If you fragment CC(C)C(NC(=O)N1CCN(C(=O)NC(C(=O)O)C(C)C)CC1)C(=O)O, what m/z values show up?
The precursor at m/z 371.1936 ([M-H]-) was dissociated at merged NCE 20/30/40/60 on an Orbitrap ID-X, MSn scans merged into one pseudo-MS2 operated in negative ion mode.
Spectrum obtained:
# <5%
371.193 [C16H27N4O6-], 70.066 [C4H8N-]
# 5-30%
68.050 [C4H6N-], 99.045 [C5H7O2-]
# >30%
142.050 [C6H8NO3-], 41.998 [CNO-], 228.134 [C10H18N3O3-]
